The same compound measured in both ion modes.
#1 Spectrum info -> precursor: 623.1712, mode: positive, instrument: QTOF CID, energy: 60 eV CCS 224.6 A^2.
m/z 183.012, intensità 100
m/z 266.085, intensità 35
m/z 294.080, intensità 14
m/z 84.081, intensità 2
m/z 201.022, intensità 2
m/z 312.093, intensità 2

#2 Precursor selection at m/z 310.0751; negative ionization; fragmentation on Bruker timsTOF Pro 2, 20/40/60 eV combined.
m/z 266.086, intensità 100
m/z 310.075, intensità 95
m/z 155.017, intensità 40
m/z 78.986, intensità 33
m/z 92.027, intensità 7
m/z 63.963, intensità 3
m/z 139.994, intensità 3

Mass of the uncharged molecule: 311.0820 from 623.1712 as [2M+H]+; 311.0824 from 310.0751 as [M-H]-.
Question: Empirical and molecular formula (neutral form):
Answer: C14H17NO5S
Question: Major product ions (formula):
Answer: from the [M-H]- precursor, 266.086 C13H16NO3S-, 155.017 C7H7O2S-, 92.027 C6H4O-, 78.986 CH3O2S-, 63.963 O2S-
Question: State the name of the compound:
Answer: 1-(3-methanesulfonylbenzoyl)piperidine-3-carboxylic acid
Question: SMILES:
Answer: OC(=O)C1CCCN(C(=O)c2cccc(S(C)(=O)=O)c2)C1
